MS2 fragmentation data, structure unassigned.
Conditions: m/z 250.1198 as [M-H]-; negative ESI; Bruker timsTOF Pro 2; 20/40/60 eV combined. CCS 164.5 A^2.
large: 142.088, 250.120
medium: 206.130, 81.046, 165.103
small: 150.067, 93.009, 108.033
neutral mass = 251.1270
precursor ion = C12H16N3O3-
fragments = 206.130 C11H16N3O-, 142.088 C7H12NO2-, 81.046 C4H5N2-
neutral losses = CO2 (carbon dioxide) to 206.130
formula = C12H17N3O3
groups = carboxylic acid; amide; piperidine; pyrazole
smiles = Cc1[nH]ncc1C(=O)N1CCC(C(=O)O)CC1C
